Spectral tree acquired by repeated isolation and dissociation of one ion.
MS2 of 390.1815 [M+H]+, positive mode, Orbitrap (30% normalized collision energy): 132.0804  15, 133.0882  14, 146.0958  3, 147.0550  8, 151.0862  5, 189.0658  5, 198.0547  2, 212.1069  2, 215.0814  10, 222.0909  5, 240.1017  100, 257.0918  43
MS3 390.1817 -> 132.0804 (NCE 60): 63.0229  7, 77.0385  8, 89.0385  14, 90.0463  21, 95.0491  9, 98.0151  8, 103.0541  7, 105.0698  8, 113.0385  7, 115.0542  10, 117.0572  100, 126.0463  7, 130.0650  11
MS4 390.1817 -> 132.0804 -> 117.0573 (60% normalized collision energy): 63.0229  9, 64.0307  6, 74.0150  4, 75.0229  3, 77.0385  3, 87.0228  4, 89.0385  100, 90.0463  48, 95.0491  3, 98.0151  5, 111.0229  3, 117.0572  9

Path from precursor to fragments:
C23H24N3O3+ -(C14H14N2O3)-> C9H10N+ -(CH3)-> C8H7N+
- Formula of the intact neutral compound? C23H23N3O3
- Identify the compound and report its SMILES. CC(=O)Nc1ccc(NC(=O)c2ccoc2CN2c3ccccc3CC2C)cc1
